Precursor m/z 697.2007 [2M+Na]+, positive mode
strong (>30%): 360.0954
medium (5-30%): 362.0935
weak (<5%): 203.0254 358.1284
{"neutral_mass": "337.1060", "formula": "C16H17F2N3OS", "instrument": "Bruker timsTOF Pro 2", "collision_energy": "20/40/60 eV combined", "ccs": "243.4"}
